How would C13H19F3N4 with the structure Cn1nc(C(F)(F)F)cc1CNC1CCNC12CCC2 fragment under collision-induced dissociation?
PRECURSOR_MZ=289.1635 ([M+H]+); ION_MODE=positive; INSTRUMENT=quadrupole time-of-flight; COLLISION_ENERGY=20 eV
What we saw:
30-100% | 110.0973 [C7H12N+]
5-30% | 163.0490 [C6H6F3N2+] 289.1634 [C13H20F3N4+]
0-5% | 81.0703 [C6H9+] 82.0654 [C5H8N+] 260.1366 [C12H17F3N3+]
Ion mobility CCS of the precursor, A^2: 167.3
